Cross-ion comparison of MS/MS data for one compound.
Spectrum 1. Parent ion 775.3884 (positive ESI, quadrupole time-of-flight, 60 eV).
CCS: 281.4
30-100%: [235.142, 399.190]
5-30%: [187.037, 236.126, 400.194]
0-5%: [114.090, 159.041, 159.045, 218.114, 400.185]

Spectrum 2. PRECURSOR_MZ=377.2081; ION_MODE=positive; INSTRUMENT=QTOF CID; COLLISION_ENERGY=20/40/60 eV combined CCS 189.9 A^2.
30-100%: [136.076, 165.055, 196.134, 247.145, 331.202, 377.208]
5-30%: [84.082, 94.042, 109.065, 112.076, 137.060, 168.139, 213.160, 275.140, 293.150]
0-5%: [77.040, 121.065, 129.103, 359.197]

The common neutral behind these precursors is 376.1996 from 775.3884 as [2M+Na]+; 376.2008 from 377.2081 as [M+H]+.
Formula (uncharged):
C20H28N2O5
Key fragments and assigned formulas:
from the [2M+Na]+ precursor, 399.190 C20H28N2NaO5+, 235.142 C11H20N2NaO2+, 187.037 C9H8NaO3+
Structure, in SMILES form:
COc1ccc(C(NC(=O)C2CCCN(C(=O)C(C)(C)C)C2)C(=O)O)cc1
